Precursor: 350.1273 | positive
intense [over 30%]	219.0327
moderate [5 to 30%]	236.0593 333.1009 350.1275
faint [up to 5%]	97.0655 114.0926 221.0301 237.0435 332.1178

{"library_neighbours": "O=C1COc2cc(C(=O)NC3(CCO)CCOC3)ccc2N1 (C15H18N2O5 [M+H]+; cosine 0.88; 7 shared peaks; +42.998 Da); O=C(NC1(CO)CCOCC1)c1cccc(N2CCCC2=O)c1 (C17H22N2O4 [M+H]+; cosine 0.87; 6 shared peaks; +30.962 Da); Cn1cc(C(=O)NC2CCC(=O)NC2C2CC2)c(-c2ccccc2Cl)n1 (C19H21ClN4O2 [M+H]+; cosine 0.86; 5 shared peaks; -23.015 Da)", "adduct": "[M+H]+", "candidate_formulas": "C17H20ClN3O3 (+2.0 ppm), C16H25Cl2NO3 (-3.2 ppm), C11H21F2NO9 (+4.5 ppm), C18H23NO2S2 (+8.6 ppm), C13H16FN9S (-9.5 ppm); 81 CHNOPSFCl formulas within 10 ppm", "formula": "C17H20ClN3O3", "fragments": "333.1009 C17H18ClN2O3+; 236.0593 C11H11ClN3O+; 219.0327 C11H8ClN2O+", "smiles": "Cc1c(C(=O)NC2(CO)CCOCC2)cnn1-c1cccc(Cl)c1", "name": "1-(3-chlorophenyl)-N-[4-(hydroxymethyl)oxan-4-yl]-5-methyl-1H-pyrazole-4-carboxamide", "instrument": "Bruker timsTOF Pro 2", "collision_energy": "20 eV", "ccs": "187.6"}
